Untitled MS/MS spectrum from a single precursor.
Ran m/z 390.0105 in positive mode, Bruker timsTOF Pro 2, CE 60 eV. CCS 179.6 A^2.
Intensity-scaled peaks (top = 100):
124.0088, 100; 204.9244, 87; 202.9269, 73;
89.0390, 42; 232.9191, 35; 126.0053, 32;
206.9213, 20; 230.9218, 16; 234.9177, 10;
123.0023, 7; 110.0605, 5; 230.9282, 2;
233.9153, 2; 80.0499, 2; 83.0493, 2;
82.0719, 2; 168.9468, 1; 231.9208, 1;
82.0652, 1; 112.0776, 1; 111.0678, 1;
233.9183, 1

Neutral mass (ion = [M+H]+): 390.0105 - 1.0073 = 389.0032 Da.
The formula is C15H17BrClNO4 (+0.7 ppm, RDBE 7).
Working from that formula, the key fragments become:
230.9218 C8H5BrClO+, loss of C7H13NO3
202.9269 C7H5BrCl+, loss of C8H13NO4
124.0088 C7H5Cl+, loss of C8H13BrNO4
123.0023 C7H4Cl+, loss of C8H14BrNO4
110.0605 C6H8NO+, loss of C9H10BrClO3
89.0390 C7H5+, loss of C8H13BrClNO4
Candidate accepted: COCC1(C(=O)O)CCN(C(=O)c2cc(C)c(Br)c(Cl)c2)C1, C15H17BrClNO4.
